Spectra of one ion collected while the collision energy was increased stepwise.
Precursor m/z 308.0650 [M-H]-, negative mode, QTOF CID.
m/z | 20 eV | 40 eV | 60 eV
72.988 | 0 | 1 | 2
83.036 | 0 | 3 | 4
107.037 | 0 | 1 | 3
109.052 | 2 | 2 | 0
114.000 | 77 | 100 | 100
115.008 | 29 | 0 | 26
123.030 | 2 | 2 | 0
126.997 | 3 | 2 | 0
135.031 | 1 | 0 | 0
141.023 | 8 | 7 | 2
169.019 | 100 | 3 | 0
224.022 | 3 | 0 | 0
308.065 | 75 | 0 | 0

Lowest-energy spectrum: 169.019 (C5H5N4OS-) on top. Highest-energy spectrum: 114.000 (C4H4NOS-) on top.
fragments: 169.019 C5H5N4OS-; 115.008 C2H3N4S-; 114.000 C4H4NOS-
formula: C12H15N5OS2
smiles: CC(Sc1nnc(N)[nH]1)C(=O)N1CCc2sccc2C1
name: 2-[(5-amino-4H-1,2,4-triazol-3-yl)sulfanyl]-1-{4H,5H,6H,7H-thieno[3,2-c]pyridin-5-yl}propan-1-one
